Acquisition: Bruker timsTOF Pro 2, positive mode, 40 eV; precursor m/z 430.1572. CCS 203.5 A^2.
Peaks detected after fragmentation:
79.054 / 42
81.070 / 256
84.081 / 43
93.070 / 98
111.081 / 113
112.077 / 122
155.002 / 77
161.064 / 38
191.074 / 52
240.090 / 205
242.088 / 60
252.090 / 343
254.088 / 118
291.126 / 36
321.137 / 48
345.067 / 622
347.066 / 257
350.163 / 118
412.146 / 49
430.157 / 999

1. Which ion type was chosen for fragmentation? [M+H]+
2. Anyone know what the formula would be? C19H28ClN3O4S
3. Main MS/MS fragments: 350.163 C18H25ClN3O2+; 345.067 C14H18ClN2O4S+; 252.090 C12H15ClN3O+; 240.090 C11H15ClN3O+; 112.077 C6H10NO+; 111.081 C7H11O+; 93.070 C7H9+; 81.070 C6H9+
4. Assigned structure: CS(=O)(=O)CC1(CNc2ncc(C(=O)N3CCCCC3)cc2Cl)CCOCC1
